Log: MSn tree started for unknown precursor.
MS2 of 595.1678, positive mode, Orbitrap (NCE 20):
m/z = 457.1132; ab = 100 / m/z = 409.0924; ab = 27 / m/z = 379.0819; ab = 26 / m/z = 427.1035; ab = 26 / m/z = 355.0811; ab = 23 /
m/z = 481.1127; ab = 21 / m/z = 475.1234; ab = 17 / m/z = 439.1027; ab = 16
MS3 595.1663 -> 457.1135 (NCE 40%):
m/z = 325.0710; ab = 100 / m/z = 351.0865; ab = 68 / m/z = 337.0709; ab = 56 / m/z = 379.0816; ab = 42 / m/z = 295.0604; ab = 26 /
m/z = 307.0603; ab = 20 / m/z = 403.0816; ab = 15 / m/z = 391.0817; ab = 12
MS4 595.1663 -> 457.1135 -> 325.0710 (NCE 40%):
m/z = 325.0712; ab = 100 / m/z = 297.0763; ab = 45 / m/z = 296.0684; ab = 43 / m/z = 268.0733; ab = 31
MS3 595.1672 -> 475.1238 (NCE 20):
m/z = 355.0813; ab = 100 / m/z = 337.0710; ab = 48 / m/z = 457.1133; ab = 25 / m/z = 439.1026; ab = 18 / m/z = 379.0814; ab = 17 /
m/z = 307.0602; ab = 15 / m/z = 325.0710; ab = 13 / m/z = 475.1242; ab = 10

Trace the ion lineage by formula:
C27H31O15+ -(C4H10O5)-> C23H21O10+ -(C5H8O4)-> C18H13O6+
C27H31O15+ -(C4H8O4)-> C23H23O11+
ADDUCT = [M+H]+
FORMULA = C27H30O15
CLASS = Phenylpropanoids and polyketides > Isoflavonoids > Isoflavonoid C-glycosides
SMILES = O=c1c(-c2ccc(O)cc2)coc2c(C3OC(CO)C(O)C(O)C3O)c(O)c(C3OC(CO)C(O)C(O)C3O)c(O)c12
NAME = Paniculatin
